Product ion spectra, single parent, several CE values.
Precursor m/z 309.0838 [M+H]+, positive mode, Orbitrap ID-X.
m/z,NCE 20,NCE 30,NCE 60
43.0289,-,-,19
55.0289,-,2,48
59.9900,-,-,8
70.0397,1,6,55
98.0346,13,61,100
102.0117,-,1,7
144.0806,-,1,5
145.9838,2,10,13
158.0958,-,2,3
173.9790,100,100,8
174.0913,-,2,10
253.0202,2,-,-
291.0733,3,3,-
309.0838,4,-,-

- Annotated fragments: 174.0913 C11H12NO+; 173.9790 C4H4N3OS2+; 145.9838 C3H4N3S2+
- Molecular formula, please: C13H16N4OS2
- Annotation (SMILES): CCc1cccc(C)c1NC(=O)CSc1nnc(N)s1
